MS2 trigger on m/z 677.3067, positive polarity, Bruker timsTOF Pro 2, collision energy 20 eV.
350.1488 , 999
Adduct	[2M+Na]+
Formula	C18H21N3O3
Precursor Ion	C36H42N6NaO6+
